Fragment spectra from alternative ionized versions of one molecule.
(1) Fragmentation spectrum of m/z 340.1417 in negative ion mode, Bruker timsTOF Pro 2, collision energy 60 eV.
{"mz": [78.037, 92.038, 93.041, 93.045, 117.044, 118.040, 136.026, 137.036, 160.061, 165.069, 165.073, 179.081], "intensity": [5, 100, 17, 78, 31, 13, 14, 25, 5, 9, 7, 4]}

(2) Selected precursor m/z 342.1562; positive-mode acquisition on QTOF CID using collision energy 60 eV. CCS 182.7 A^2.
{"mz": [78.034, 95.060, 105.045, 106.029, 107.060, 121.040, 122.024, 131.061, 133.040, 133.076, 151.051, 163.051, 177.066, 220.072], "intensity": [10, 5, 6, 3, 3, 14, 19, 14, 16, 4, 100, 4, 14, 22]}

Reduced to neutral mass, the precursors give 341.1490 from 340.1417 as [M-H]-, 341.1489 from 342.1562 as [M+H]+.
Provide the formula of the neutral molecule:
C17H19N5O3
What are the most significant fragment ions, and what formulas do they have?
from the [M-H]- precursor, 137.036 C6H5N2O2-, 118.040 C6H4N3-, 117.044 C7H5N2-, 93.045 C5H5N2-, 92.038 C5H4N2-
Q: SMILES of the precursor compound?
CCOC(=O)c1ccc(N2CC(NC(=O)Nc3cccnc3)C2)nc1
